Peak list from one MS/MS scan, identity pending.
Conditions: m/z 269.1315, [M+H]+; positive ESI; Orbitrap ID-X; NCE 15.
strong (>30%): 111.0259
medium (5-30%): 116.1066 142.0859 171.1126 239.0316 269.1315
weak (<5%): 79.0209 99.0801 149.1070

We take [M+H]+, so the intact neutral weighs 269.1315 - 1.0073 = 268.1242 Da.
9 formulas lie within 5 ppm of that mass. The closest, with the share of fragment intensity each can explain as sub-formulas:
C12H22ClFO3 +0.3 ppm, 3%
C13H20N2O2S -1.2 ppm, 96%
C11H14F2N6 -2.2 ppm, 3%
C10H18F2N2O4 +2.8 ppm, 22%
C15H21ClO2 +4.5 ppm, 3%
Taking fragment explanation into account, C13H20N2O2S ranks highest (-1.2 ppm; RDBE 5).
Main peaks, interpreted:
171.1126 C8H15N2O2+, loss of C5H6S
142.0859 C7H12NO2+, loss of C6H9NS
116.1066 C6H14NO+, loss of C7H7NOS
111.0259 C6H7S+, loss of C7H14N2O2
99.0801 C6H11O+, loss of C7H10N2OS
Cleaved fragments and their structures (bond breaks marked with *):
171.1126 *CNC(=O)NCC1CCOCC1
142.0859 *C(=O)NCC1CCOCC1
116.1066 *NCC1CCOCC1
111.0259 *Cc1sccc1C
Formula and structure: C13H20N2O2S; Cc1ccsc1CNC(=O)NCC1CCOCC1
